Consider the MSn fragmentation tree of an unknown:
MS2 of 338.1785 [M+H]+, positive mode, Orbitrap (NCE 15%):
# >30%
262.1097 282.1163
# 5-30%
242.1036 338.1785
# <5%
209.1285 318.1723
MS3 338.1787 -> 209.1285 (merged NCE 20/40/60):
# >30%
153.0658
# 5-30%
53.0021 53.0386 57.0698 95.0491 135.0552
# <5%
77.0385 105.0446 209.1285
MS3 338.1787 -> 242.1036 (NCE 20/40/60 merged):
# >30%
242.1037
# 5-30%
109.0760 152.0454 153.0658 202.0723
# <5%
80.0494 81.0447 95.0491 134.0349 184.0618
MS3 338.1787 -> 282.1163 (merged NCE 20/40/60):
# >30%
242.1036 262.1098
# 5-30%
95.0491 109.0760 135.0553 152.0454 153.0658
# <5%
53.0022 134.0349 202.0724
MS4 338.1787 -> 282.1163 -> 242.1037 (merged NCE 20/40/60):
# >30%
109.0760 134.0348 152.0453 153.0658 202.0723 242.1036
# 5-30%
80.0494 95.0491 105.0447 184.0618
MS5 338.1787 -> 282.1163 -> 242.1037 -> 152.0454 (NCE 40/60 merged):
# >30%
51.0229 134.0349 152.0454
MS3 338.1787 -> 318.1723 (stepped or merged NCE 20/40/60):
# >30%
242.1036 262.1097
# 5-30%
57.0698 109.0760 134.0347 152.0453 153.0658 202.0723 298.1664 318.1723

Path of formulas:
C16H22F2N5O+ -(C4H10F2)-> C12H12N5O+
C16H22F2N5O+ -(C4H8)-> C12H14F2N5O+ -(F2H2)-> C12H12N5O+
C16H22F2N5O+ -(FH)-> C16H21FN5O+
Formula: C16H21F2N5O
Smiles: Cc1[nH]nc(C(F)F)c1NC(=O)c1cc(C2CC2)n(C(C)(C)C)n1
